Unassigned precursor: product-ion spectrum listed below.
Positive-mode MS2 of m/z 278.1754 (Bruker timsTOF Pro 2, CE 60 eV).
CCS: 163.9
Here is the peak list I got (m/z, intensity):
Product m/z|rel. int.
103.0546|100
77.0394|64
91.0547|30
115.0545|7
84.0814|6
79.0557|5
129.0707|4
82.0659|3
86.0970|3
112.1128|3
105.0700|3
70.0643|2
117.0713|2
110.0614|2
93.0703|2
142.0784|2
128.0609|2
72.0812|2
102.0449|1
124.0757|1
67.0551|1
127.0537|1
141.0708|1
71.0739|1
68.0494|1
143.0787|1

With [M+H]+ as the ion type, we get M = 278.1754 - 1.0073 = 277.1681.
Mass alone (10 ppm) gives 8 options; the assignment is C16H23NO3, error +1.2 ppm, RDBE 6.
Annotated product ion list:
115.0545 C9H7+, loss of C7H17NO3
103.0546 C8H7+, loss of C8H17NO3
91.0547 C7H7+, loss of C9H17NO3; benzyl/tropylium
84.0814 C5H10N+, loss of C11H14O3
82.0659 C5H8N+, loss of C11H16O3
79.0557 C6H7+, loss of C10H17NO3
77.0394 C6H5+, loss of C10H19NO3; phenyl
Fragment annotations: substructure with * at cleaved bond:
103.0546 *C(*)Cc1ccccc1
91.0547 *Cc1ccccc1
79.0557 *c1ccccc1
77.0394 *c1ccccc1
The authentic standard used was (2S)-1-(2,2-dimethyl-1,4-oxazepan-4-yl)-2-hydroxy-3-phenylpropan-1-one, C16H23NO3, SMILES CC1(C)CN(C(=O)C(O)Cc2ccccc2)CCCO1.
